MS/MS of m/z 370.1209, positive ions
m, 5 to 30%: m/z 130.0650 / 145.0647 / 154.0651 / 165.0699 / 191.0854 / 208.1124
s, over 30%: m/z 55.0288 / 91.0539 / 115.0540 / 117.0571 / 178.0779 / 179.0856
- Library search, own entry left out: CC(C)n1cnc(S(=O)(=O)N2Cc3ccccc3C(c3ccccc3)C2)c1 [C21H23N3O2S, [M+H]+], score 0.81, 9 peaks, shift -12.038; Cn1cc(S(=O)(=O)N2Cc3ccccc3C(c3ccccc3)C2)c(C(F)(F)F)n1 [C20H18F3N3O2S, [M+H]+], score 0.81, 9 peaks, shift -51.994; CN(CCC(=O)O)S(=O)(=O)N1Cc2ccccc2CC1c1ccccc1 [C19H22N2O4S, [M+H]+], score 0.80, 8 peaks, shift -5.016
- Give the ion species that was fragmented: [M+H]+
- Give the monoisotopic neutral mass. 369.1147
- Candidate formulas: C17H21F2N3S2 (-2.4 ppm), C19H19N3O3S (-3.0 ppm), C11H20FN5O6S (+4.9 ppm); 53 CHNOPSFCl formulas within 5 ppm
- Elemental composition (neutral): C19H19N3O3S
- Assign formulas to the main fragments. 179.0856 C14H11+; 178.0779 C14H10+; 117.0571 C8H7N+; 115.0540 C9H7+; 91.0539 C7H7+
- Motif-indicating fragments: 91.0539 = benzyl/tropylium
- Identify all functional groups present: sulfonamide, benzene ring
- Write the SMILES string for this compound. Cc1onc(N)c1S(=O)(=O)N1Cc2ccccc2C(c2ccccc2)C1
- Which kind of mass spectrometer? Orbitrap ID-X
- Collision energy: NCE 60%
